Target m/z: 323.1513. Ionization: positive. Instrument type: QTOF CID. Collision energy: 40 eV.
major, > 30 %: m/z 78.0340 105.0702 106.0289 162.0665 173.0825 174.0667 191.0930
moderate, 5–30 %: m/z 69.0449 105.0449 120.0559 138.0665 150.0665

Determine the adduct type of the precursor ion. [M+H]+
What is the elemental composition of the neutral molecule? C18H18N4O2
Output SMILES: Cc1cccc(CC(=O)NCCc2noc(-c3ccccn3)n2)c1
